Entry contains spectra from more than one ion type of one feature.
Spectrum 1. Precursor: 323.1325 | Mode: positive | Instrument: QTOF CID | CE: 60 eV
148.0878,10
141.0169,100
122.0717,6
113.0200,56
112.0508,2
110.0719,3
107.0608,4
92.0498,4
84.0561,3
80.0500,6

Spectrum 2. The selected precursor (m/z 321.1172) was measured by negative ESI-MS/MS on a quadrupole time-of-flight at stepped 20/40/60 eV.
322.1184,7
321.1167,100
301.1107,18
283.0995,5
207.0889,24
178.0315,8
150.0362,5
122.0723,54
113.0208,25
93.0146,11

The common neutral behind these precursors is 322.1252 from 323.1325 as [M+H]+; 322.1245 from 321.1172 as [M-H]-.
Q: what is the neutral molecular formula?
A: C15H16F2N4O2
Q: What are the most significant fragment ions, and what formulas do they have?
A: from the [M+H]+ precursor, 122.0717 C6H8N3+, 113.0200 C6H3F2+, 107.0608 C6H7N2+, 84.0561 C3H6N3+, 80.0500 C5H6N+
Q: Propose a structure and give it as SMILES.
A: C(=O)(NCC1CCC(c2nc(C)n[nH]2)O1)c1cccc(F)c1F
